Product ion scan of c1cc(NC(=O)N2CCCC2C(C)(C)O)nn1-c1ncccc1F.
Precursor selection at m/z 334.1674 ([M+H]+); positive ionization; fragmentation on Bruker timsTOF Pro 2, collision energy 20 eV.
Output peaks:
ions <- data.frame(mz = c(316.1580, 205.0526, 334.1685, 179.0735, 130.1234, 112.1129, 222.0793, 234.0796, 156.1031, 95.0866),
  intensity = c(1000, 975, 575, 450, 382, 368, 131, 53, 51, 22),
  ion = c("C16H19FN5O+", "C9H6FN4O+", "C16H21FN5O2+", "C8H8FN4+", "C7H16NO+", "C7H14N+", "C9H9FN5O+", "C10H9FN5O+", "C8H14NO2+", "C7H11+"))
CCS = 177.0
